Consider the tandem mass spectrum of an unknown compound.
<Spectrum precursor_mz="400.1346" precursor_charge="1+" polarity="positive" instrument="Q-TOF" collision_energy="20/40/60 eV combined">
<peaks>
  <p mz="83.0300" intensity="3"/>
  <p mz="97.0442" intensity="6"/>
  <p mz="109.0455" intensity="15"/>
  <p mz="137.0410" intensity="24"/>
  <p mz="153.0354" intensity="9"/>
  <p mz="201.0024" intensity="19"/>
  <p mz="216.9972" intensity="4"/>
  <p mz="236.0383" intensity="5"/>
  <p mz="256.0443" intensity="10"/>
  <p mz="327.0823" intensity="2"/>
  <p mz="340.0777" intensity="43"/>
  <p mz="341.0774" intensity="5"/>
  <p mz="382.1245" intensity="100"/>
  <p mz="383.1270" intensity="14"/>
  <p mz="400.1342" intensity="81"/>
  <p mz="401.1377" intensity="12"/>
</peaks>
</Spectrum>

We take [M+H]+, so the intact neutral weighs 400.1346 - 1.0073 = 399.1273 Da.
146 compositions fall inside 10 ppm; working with C17H22FN3O5S (+2.3 ppm; RDBE 8).
Fragment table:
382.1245 C17H21FN3O4S+, loss of water (H2O)
340.0777 C14H15FN3O4S+, loss of C3H8O
256.0443 C11H11FNO3S+, loss of C6H12N2O2
201.0024 C8H6FO3S+, loss of C9H17N3O2
153.0354 C8H6FO2+, loss of C9H17N3O3S
109.0455 C7H6F+, loss of C10H17N3O5S; fluorobenzyl
97.0442 C6H6F+, loss of C11H17N3O5S
Cleavage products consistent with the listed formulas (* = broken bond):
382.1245 *C(=O)c1cc(C)cc(S(=O)(=O)N2CCC3C(C2)NC(=O)N3C(C)C)c1F
340.0777 *C(=O)c1cc(C)cc(S(=O)(=O)N2CCC3C(C2)NC(=O)N3*)c1F
201.0024 *C(=O)c1cc(C)cc(S(*)(=O)=O)c1F
153.0354 *c1cc(C)cc(C(=O)O)c1F
Annotation: Cc1cc(C(=O)O)c(F)c(S(=O)(=O)N2CCC3C(C2)NC(=O)N3C(C)C)c1, C17H22FN3O5S
